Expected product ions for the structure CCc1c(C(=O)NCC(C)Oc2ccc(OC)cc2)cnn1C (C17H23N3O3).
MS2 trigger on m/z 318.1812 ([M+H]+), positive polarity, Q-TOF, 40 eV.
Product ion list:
82.029:43 109.076:112 111.092:51 135.056:71 136.062:37 137.071:999 138.115:43 152.082:135 152.119:43 166.098:74 194.129:46
